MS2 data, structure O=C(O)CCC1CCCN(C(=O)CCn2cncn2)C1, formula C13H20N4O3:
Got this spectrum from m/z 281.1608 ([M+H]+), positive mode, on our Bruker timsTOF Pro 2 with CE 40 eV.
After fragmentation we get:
81.0702 = 22 [C6H9+], 95.0860 = 51 [C7H11+], 96.0821 = 54 [C6H10N+], 123.0812 = 35 [C8H11O+], 138.0918 = 55 [C8H12NO+], 140.1075 = 84 [C8H14NO+], 166.0865 = 28 [C9H12NO2+], 212.1288 = 100 [C11H18NO3+]
CCS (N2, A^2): 156.8
